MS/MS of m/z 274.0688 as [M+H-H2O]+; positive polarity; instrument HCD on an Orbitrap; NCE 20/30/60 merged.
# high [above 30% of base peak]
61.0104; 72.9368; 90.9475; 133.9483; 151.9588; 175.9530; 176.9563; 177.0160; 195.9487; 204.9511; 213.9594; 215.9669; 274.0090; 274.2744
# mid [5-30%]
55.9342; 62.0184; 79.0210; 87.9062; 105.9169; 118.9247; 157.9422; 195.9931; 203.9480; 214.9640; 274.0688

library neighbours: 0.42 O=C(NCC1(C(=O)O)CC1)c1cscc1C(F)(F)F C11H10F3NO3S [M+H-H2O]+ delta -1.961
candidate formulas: C12H12F3NO4 (+0.8 ppm), C10H9N7O4 (+1.7 ppm), C9H13F4NO5 (-3.1 ppm), C6H13F3N5O3P (+4.4 ppm); 22 CHNOPSFCl formulas within 5 ppm
formula: C12H12F3NO4
smiles: Cc1occ(C(F)(F)F)c1C(=O)NCC1(C(=O)O)CC1
